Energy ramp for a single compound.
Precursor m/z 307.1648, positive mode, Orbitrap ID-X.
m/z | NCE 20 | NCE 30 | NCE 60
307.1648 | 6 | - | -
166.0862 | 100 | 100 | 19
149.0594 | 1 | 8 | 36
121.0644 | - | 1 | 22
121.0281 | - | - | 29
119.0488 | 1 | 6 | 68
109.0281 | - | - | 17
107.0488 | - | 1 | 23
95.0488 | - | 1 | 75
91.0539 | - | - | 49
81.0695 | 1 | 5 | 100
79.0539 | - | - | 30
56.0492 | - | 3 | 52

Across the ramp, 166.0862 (C9H12NO2+) is the base peak at the low end and 81.0695 (C6H9+) at the high end.
Question: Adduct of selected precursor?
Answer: [M+H]+
Question: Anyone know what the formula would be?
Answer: C16H22N2O4
Question: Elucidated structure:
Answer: c1ccc2c(c1)OCC(CNC(=O)NC1CCC(O)CC1)O2
